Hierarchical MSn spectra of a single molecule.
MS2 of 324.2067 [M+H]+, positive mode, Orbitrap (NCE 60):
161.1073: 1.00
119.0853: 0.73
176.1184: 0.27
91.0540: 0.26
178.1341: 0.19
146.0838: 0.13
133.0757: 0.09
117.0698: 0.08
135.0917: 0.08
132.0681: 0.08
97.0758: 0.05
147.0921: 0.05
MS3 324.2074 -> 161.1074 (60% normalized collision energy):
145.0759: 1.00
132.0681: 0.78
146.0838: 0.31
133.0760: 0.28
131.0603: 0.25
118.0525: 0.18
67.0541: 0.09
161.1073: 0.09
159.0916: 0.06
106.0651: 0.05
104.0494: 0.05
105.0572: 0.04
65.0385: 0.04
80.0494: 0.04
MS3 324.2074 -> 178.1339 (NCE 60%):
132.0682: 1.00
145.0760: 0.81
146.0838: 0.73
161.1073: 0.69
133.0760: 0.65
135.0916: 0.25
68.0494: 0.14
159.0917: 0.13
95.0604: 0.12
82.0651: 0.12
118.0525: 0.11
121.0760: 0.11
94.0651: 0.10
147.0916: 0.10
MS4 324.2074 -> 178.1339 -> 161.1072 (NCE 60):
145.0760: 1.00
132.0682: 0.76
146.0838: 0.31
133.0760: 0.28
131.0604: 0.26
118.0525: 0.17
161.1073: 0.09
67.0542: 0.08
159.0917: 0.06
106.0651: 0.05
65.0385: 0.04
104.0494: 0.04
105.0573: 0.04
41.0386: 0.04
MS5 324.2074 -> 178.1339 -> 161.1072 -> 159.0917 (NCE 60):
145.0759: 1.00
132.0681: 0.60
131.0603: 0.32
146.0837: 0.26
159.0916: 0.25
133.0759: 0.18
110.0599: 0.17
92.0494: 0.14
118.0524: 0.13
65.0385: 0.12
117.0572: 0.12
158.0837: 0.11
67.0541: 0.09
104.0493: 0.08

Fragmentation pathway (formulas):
C20H26N3O+ -(C10H13NO)-> C10H13N2+
C20H26N3O+ -(C10H10O)-> C10H16N3+ -(H3N)-> C10H13N2+ -(H2)-> C10H11N2+
Q: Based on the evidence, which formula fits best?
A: C20H25N3O
Q: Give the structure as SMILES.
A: C1CN(C(=O)Cc2ccc(CC)cc2)CCC1c1nccc(C)n1
